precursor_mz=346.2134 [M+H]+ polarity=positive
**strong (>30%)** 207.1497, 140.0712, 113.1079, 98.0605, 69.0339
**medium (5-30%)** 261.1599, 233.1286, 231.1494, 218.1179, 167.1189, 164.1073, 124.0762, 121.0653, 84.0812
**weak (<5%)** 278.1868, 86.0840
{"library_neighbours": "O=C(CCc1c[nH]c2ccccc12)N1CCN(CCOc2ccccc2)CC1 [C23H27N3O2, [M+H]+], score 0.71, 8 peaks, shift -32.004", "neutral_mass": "345.2052", "candidate_formulas": "C10H29FN7O3P (+2.2 ppm), C19H27N3O3 (+2.6 ppm), C16H28F5NO (-8.6 ppm); 27 CHNOPSFCl formulas within 10 ppm", "formula": "C19H27N3O3", "precursor_ion": "C19H28N3O3+", "smiles": "O=C(NCCC(=O)N1CCN(CCOc2ccccc2)CC1)C1CC1", "name": "N-{3-oxo-3-[4-(2-phenoxyethyl)piperazin-1-yl]propyl}cyclopropanecarboxamide", "instrument": "Bruker timsTOF Pro 2", "collision_energy": "40 eV", "ccs": "180.9"}
